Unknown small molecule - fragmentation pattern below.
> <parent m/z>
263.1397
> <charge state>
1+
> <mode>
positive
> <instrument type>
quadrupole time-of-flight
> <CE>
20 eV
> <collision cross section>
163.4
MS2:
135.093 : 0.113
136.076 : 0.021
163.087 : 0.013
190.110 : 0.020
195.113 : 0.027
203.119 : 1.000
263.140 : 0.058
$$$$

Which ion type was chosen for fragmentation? [M+H]+. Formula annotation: C14H18N2O3. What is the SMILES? COC(=O)CNc1cc(NC(=O)C2CC2)ccc1C.
